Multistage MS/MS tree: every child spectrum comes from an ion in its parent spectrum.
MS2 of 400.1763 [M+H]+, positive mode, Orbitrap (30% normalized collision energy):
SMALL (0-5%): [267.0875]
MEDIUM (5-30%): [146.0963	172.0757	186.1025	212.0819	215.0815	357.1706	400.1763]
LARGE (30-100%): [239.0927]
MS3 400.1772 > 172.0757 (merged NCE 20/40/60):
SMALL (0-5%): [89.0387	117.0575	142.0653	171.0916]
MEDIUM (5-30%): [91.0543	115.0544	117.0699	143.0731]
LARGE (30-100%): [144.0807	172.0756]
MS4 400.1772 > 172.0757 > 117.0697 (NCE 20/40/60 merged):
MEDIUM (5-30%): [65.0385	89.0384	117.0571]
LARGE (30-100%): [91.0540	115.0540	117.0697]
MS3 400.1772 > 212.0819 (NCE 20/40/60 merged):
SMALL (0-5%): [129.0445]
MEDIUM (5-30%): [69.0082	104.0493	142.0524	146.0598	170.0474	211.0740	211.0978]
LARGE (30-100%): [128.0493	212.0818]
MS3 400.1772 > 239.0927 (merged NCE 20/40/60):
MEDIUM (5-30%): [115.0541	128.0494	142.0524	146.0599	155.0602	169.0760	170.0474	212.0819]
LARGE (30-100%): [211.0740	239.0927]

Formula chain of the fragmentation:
C23H22N5O2+ -(C12H12N4O)-> C11H10NO+ -(C2HNO)-> C9H9+
C23H22N5O2+ -(C10H11NO)-> C13H11N4O+
Molecular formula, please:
C23H21N5O2
What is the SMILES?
c1(-c2ccccc2)cc2nn(CC(=O)N3CCCc4ccccc43)c(=O)n2c(C)n1
